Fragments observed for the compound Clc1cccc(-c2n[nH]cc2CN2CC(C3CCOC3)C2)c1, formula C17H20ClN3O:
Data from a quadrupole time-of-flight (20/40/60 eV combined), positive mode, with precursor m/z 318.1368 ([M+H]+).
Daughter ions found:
strong (>30%): 128.1073 191.0376
medium (5-30%): 128.0499 129.0574 137.0157 155.0609 156.0684 164.0266 174.0111 318.1372
weak (<5%): 101.0391 102.0464 110.0968 111.0000 150.0112 151.0183 162.0112
